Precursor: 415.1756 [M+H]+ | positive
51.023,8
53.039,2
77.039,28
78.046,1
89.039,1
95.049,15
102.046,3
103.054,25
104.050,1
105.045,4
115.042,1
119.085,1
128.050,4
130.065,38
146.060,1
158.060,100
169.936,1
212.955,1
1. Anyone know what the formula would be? C22H21F3N4O
2. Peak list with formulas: 158.060 C10H8NO+; 130.065 C9H8N+; 95.049 C6H7O+; 77.039 C6H5+; 51.023 C4H3+
3. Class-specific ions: 130.065 = indolylmethyl (quinolinium); 77.039 = phenyl
4. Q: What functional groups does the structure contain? amide; benzene ring; pyridine; indole; pyrrolidine; trifluoromethyl
5. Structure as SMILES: Cn1cc(C(=O)N2CC3CN(c4ccc(C(F)(F)F)cn4)CC3C2)c2ccccc21
6. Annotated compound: 1-methyl-3-{5-[5-(trifluoromethyl)pyridin-2-yl]-octahydropyrrolo[3,4-c]pyrrole-2-carbonyl}-1H-indole
7. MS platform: Orbitrap ID-X, MSn scans merged into one pseudo-MS2
8. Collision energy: merged NCE 20/30/40/60
